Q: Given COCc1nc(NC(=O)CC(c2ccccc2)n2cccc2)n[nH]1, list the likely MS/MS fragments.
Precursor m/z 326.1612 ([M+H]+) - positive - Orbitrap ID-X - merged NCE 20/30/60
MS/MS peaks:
major (over 30%) at m/z 131.049 [C9H7O+] 141.041 [C4H5N4O2+] 155.056 [C5H7N4O2+] 156.081 [C11H10N+] 227.093 [C12H11N4O+] 308.151 [C17H18N5O+].
moderate (5 to 30%) at m/z 97.051 [C3H5N4+] 103.054 [C8H7+] 123.030 [C4H3N4O+] 129.076 198.092 [C13H12NO+] 259.119 [C13H15N4O2+].
